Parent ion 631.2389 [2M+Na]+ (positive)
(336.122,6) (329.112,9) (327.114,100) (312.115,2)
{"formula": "C16H20N2O2S", "instrument": "Bruker timsTOF Pro 2", "collision_energy": "20/40/60 eV combined", "ccs": "248.4"}
